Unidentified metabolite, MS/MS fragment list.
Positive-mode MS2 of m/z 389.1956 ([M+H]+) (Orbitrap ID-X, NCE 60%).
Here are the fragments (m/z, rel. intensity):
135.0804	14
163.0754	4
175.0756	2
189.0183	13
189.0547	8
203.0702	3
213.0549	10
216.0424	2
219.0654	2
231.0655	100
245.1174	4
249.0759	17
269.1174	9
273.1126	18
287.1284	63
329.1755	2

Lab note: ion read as [M+H]+, so M = 389.1956 - 1.0073 = 388.1883 Da.
For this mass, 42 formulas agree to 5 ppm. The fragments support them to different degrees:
C20H30F2O3S -0.1 ppm, 87%
C12H26F2N6O6 +0.3 ppm, 84%
C22H28O6 -0.7 ppm, 100%
C13H30FN4O6P -1.0 ppm, 77%
C12H30Cl2N8O2 +3.7 ppm, 76%
C22H28O6 explains the most fragment signal, so it is taken as the formula (-0.7 ppm, 9 rings plus double bonds).
Fragment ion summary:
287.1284 C17H19O4+, loss of C5H10O2
273.1126 C16H17O4+, loss of C6H12O2
249.0759 C13H13O5+, loss of C9H16O
231.0655 C13H11O4+, loss of C9H18O2
213.0549 C13H9O3+, loss of C9H20O3
For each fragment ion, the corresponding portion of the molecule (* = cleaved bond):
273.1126 *c1c(O)c2c(c3c1OC(C)(C)C=C3)OC(C)C(C)C2=O
What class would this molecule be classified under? Benzopyrans / 1-benzopyrans
Occurrence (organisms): Calophyllum recedens, Calophyllum pinetorum, Calophyllum membranaceum and 2 more
Output: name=Calolongic acid; formula=C22H28O6; smiles=CCCC(CC(=O)O)c1c(O)c2c(c3c1OC(C)(C)C=C3)OC(C)C(C)C2=O
